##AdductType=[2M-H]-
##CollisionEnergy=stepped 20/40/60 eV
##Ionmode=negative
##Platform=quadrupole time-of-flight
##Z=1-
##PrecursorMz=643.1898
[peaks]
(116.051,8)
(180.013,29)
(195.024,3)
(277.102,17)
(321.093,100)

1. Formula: C15H18N2O4S
2. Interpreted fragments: 180.013 C8H6NO2S-; 116.051 C8H6N-
3. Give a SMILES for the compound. Cc1ccc(C#N)cc1S(=O)(=O)N1CCC(C(=O)O)C(C)C1
4. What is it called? 1-(5-cyano-2-methylbenzenesulfonyl)-3-methylpiperidine-4-carboxylic acid
